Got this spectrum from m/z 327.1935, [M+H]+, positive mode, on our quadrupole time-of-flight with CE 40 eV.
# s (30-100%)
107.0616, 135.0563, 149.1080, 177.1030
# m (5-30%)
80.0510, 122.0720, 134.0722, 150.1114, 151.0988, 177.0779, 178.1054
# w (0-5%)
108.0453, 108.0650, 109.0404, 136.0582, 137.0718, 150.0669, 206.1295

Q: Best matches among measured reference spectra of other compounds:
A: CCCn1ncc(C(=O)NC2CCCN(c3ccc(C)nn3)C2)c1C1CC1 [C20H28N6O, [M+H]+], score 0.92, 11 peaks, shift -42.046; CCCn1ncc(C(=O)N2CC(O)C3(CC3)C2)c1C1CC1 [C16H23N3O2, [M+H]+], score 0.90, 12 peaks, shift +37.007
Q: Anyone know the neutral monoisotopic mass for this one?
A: 326.1855
Q: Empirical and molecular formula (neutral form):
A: C17H22N6O
Q: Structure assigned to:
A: 6-(5-cyclopropyl-1-propyl-1H-pyrazole-4-carbonyl)-5H,6H,7H,8H-pyrido[4,3-d]pyrimidin-2-amine
Q: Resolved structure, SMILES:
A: CCCn1ncc(C(=O)N2CCc3nc(N)ncc3C2)c1C1CC1
